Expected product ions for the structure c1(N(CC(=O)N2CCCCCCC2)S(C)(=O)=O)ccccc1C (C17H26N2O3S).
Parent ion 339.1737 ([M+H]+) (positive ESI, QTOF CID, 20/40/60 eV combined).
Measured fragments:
# intense, above 30% of base peak
120.082 [C8H10N+]	260.189 [C16H24N2O+]
# moderate, 5-30%
91.055 [C7H7+]	339.174 [C17H27N2O3S+]
